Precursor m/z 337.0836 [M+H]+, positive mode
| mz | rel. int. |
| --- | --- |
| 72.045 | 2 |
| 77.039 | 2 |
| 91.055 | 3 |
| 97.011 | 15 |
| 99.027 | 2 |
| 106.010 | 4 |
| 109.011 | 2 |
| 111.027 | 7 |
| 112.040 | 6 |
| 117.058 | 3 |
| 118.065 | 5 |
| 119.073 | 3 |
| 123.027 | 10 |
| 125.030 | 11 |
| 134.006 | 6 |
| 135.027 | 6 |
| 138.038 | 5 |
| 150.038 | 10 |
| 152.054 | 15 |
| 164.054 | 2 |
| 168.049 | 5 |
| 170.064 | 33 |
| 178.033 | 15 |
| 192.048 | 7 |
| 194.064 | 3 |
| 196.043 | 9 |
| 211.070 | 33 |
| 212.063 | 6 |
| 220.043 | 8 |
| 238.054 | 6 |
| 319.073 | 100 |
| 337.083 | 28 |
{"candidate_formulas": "C15H19ClF2O2S (+0.3 ppm), C13H15F3N2O3S (+2.3 ppm), C18H13ClN4O (-4.4 ppm), C21H14F2S (-6.3 ppm), C9H18ClFN2O8 (+8.2 ppm); 107 CHNOPSFCl formulas within 10 ppm", "formula": "C13H15F3N2O3S", "fragments": "319.073 C13H14F3N2O2S+; 123.027 C7H7S+; 97.011 C5H5S+", "smiles": "O=C(CC(=O)N1CCOC(c2cccs2)C1)NCC(F)(F)F", "name": "3-oxo-3-[2-(thiophen-2-yl)morpholin-4-yl]-N-(2,2,2-trifluoroethyl)propanamide", "instrument": "Bruker timsTOF Pro 2", "collision_energy": "20/40/60 eV combined", "ccs": "170.4"}
